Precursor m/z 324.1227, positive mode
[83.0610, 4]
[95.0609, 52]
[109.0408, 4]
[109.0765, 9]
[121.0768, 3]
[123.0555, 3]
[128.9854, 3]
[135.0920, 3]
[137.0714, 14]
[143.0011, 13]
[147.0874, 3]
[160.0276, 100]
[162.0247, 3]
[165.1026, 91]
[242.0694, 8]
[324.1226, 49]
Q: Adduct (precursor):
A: [M+H]+
Q: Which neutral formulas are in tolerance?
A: C14H18ClN5O2 (+1.6 ppm), C12H19F6NS (+3.7 ppm), C12H22NO7P (+6.3 ppm), C17H16F3NO2 (+6.5 ppm); 52 CHNOPSFCl formulas within 10 ppm
Q: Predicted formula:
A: C14H18ClN5O2
Q: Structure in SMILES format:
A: O(C)c1ncc(Cl)c(NC2CCCOC2c2cnn(C)c2)n1
Q: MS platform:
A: Bruker timsTOF Pro 2
Q: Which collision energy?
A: 20/40/60 eV combined
Q: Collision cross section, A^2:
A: 170.4
